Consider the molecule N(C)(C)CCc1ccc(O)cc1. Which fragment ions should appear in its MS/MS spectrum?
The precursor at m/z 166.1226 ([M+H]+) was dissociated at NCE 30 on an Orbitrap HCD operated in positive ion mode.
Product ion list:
46.0650 4
91.0540 2
93.0696 8
103.0540 3
121.0646 100
166.1227 3
